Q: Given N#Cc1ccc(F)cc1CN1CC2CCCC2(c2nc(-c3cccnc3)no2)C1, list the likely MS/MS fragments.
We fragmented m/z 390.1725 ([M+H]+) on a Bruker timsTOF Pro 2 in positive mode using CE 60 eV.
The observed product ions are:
77.038/63 | 79.054/101 | 80.049/40 | 81.070/157 | 91.054/46 | 93.070/30
105.045/87 | 107.030/88 | 109.066/22 | 121.040/143 | 134.040/999 | 136.056/73
151.067/36 | 163.067/39 | 187.067/22 | 201.082/27 | 214.098/152 | 243.130/46
Collision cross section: 191.1
